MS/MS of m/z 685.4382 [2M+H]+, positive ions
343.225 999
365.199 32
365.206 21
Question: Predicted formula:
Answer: C18H26N6O
Question: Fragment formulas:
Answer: 343.225 C18H27N6O+
Question: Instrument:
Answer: Bruker timsTOF Pro 2
Question: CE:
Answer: 40 eV
Question: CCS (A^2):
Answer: 261.5
